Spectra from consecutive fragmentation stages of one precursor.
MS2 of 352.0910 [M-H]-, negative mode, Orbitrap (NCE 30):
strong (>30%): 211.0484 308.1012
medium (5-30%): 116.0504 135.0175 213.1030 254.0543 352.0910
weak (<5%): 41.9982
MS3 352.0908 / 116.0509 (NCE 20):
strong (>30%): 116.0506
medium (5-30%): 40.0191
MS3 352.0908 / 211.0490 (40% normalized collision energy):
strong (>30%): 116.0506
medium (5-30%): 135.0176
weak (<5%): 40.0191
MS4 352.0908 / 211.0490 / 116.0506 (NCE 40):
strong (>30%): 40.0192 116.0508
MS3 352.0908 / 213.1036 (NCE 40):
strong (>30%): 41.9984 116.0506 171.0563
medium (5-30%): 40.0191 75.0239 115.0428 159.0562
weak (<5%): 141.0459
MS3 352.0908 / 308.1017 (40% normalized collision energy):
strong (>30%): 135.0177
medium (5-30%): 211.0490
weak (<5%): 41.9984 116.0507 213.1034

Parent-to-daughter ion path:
C16H13F3N3O3-, minus C8H7F3N2O3 gives C8H6N-
C16H13F3N3O3-, minus C6H7NO3 gives C10H6F3N2-, minus C2F3N gives C8H6N-
C16H13F3N3O3-, minus CO2 gives C15H13F3N3O-
1. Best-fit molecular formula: C16H14F3N3O3
2. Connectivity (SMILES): O=C(O)C1CCN(C(=O)c2cccc(-n3ccc(C(F)(F)F)n3)c2)C1
